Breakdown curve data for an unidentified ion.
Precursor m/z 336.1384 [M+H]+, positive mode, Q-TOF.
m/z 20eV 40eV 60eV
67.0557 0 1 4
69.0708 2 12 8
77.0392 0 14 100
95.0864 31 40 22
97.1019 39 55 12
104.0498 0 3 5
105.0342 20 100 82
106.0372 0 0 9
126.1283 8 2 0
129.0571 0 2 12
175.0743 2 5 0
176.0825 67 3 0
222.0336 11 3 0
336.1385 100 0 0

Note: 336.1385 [C16H22N3O3S+] is the top peak at low CE, replaced by 77.0392 [C6H5+] once the energy is high.
Q: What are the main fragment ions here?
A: 222.0336 C9H8N3O2S+; 176.0825 C9H10N3O+; 97.1019 C7H13+; 95.0864 C7H11+; 77.0392 C6H5+; 69.0708 C5H9+
Q: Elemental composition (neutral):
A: C16H21N3O3S
Q: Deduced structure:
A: O=S(=O)(CC1CCCCC1)NCc1noc(-c2ccccc2)n1
